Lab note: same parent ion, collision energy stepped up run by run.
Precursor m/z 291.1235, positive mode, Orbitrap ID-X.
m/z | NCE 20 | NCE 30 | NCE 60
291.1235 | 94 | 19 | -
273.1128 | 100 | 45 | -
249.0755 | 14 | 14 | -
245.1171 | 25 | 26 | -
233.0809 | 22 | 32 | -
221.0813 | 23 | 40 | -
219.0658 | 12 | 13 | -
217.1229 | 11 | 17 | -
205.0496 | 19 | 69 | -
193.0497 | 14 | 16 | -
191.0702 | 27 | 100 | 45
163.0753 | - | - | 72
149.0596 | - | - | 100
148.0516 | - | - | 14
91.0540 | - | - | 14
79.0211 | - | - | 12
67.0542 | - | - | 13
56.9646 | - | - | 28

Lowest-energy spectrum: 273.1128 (C16H17O4+) on top. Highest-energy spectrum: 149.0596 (C9H9O2+) on top.
{"adduct": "[M+H-H2O]+", "fragments": "273.1128 C16H17O4+; 249.0755 C13H13O5+; 245.1171 C15H17O3+; 233.0809 C13H13O4+; 221.0813 C12H13O4+; 219.0658 C12H11O4+; 217.1229 C14H17O2+; 205.0496 C11H9O4+", "formula": "C16H20O6", "class": "Phenylpropanoids and polyketides > Isocoumarins and derivatives", "smiles": "C(c1cc2cc(OC)cc(OC)c2c(=O)o1)C(O)CC(C)O"}
